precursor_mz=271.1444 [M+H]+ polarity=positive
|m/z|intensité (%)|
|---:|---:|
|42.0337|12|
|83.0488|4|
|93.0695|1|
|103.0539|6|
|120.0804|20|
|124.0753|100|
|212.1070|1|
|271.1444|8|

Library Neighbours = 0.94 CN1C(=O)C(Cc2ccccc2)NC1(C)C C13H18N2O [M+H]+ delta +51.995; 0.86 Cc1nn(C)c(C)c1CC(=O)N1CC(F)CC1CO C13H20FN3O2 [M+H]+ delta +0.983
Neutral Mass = 270.1368
Candidate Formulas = C7H20FN6O2P (+0.7 ppm), C16H18N2O2 (+1.1 ppm), C9H18N8S (-1.4 ppm), C13H19FN2O3 (-3.1 ppm), C13H22ClF3 (+3.4 ppm); 10 CHNOPSFCl formulas within 5 ppm
Formula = C16H18N2O2
Fragments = 124.0753 C7H10NO+; 120.0804 C8H10N+; 103.0539 C8H7+; 83.0488 C5H7O+; 42.0337 C2H4N+
Groups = lactam, secondary amine, benzene ring, furan
Smiles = Cc1ccc(C2NC(Cc3ccccc3)C(=O)N2C)o1
Instrument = Orbitrap ID-X
Collision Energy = merged NCE 15/20/60
